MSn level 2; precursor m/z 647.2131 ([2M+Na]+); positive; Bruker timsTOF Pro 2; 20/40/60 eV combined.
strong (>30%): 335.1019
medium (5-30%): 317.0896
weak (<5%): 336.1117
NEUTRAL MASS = 312.1110
FORMULA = C17H16N2O4
FRAGMENTS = 317.0896 C17H14N2NaO3+
